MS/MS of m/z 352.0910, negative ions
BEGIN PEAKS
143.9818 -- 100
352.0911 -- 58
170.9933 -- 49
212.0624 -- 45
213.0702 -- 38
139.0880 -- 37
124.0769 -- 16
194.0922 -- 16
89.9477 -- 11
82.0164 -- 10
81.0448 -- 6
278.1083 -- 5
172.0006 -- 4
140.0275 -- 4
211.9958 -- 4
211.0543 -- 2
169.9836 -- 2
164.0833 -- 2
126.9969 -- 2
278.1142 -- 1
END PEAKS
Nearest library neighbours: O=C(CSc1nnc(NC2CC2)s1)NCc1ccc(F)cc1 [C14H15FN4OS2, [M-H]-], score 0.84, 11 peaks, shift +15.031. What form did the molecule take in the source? [M-H]-. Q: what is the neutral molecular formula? C14H19N5O2S2. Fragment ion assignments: 213.0702 C9H13N2O2S-; 211.9958 C7H6N3OS2-; 172.0006 C5H6N3S2-; 143.9818 C4H4N2S2-; 140.0275 C5H6N3S-; 139.0880 C7H11N2O-; 124.0769 C7H10NO-; 81.0448 C4H5N2-. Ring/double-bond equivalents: 8. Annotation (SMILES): CC(C)(C)c1cc(NC(=O)CSc2nnc(NC3CC3)s2)on1. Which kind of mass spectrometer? Bruker timsTOF Pro 2. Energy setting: stepped 20/40/60 eV. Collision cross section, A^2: 192.0.
